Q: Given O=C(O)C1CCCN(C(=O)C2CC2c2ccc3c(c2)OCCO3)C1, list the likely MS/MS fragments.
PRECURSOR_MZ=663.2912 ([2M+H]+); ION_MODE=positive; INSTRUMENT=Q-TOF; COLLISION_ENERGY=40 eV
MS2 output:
# high (over 30%)
203.071 [C12H11O3+] / 332.150 [C18H22NO5+]
# mid (5 to 30%)
130.087 [C6H12NO2+] / 314.137 [C18H20NO4+]
